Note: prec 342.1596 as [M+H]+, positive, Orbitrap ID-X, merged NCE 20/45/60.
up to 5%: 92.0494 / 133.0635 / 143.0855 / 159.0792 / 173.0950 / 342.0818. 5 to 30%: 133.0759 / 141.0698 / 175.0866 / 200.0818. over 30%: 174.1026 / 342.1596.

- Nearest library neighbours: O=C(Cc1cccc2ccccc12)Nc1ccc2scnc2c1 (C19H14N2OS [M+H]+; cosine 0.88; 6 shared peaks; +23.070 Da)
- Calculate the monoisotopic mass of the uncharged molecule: 341.1528
- Formulas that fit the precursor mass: C22H19N3O (-1.4 ppm), C11H21F2N5O5 (+3.7 ppm), C12H28N3O4PS (-4.4 ppm), C13H28ClN3O3S (-4.9 ppm); 23 CHNOPSFCl formulas within 5 ppm
- Write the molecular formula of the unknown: C22H19N3O
- Which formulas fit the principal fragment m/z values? 200.0818 C11H10N3O+, 174.1026 C10H12N3+, 141.0698 C11H9+
- In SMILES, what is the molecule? Cc1nc2ccc(NC(=O)Cc3cccc4ccccc34)cc2nc1C
